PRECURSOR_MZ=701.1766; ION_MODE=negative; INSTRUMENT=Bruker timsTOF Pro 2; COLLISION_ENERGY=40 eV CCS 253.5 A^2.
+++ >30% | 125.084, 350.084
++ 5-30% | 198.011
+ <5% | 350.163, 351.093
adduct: [2M-H]-
neutral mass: 351.0921
formula: C15H18ClN5OS
fragments: 125.084 C5H9N4-
smiles: Clc1ccc2c(c1)C(NC(=O)NCc1n[nH]c(CC)n1)CCS2
name: 1-(6-chloro-3,4-dihydro-2H-1-benzothiopyran-4-yl)-3-[(5-ethyl-1H-1,2,4-triazol-3-yl)methyl]urea
